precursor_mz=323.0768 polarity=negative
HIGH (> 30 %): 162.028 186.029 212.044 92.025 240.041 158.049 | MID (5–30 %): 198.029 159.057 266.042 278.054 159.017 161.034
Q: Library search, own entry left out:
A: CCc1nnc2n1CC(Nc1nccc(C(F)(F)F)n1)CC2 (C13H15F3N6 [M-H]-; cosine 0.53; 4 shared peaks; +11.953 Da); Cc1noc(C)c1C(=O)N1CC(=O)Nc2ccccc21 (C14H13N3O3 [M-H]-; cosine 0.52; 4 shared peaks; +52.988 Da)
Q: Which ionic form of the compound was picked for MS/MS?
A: [M-H]-
Q: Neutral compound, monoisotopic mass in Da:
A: 324.0834
Q: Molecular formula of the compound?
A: C14H11F3N4O2
Q: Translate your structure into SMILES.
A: CC1Oc2ccc(Nc3nccc(C(F)(F)F)n3)cc2NC1=O
Q: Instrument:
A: Bruker timsTOF Pro 2
Q: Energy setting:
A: 60 eV
Q: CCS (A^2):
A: 169.8
